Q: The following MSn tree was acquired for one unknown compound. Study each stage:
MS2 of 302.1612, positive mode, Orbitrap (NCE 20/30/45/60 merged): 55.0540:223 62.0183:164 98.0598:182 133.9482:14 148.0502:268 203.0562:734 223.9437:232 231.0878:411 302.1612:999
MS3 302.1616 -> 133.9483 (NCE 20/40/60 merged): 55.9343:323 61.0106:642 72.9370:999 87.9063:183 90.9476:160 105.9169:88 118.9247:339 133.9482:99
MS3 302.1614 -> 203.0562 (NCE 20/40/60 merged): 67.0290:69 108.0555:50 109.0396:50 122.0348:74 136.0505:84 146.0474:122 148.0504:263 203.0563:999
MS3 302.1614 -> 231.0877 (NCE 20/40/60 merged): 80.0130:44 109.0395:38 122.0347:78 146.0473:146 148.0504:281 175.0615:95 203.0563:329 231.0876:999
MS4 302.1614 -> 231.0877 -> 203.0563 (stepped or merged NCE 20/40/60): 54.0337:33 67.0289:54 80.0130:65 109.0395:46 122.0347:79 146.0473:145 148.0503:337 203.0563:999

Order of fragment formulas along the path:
C15H20N5O2+ -(C6H13N)-> C9H7N4O2+
C15H20N5O2+ -(C4H9N)-> C11H11N4O2+ -(C2H4)-> C9H7N4O2+
Question: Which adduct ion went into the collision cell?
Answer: [M+H]+
Question: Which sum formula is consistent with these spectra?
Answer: C15H19N5O2
Question: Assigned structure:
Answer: CCOc1ccc(-n2ncc(C(=O)N3CCCC3)c2C)nn1
